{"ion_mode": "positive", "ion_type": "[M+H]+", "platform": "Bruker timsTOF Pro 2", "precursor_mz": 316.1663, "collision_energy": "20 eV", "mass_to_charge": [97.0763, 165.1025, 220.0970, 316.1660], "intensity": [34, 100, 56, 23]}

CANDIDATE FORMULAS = C17H21N3O3 (+2.3 ppm), C14H25ClF3NO (+4.3 ppm), C11H23F2N3O5 (-4.9 ppm), C15H18FN7 (-5.5 ppm); 34 CHNOPSFCl formulas within 10 ppm
FORMULA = C17H21N3O3
SMILES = Cc1cc(C)n(C(C)CC(=O)Nc2ccc(C(=O)O)c(C)c2)n1
